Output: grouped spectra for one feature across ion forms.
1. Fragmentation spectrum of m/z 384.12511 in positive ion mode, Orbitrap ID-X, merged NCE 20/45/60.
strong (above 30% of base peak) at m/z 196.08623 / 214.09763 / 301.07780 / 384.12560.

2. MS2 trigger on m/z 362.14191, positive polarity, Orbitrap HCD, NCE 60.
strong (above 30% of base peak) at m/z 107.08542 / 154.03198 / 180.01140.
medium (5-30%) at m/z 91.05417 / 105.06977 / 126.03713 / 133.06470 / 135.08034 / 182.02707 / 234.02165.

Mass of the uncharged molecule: 361.1359 from 384.12511 as [M+Na]+, 361.1346 from 362.14191 as [M+H]+.
What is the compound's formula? C19H23NO4S
What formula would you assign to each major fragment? from the [M+H]+ precursor, 182.02707 C8H8NO2S+; 180.01140 C8H6NO2S+; 154.03198 C7H8NOS+; 133.06470 C9H9O+; 107.08542 C8H11+
Give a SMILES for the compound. CCOC(=O)c1c(N2C(=O)C3CC(C)=C(C)CC3C2=O)sc(C)c1C
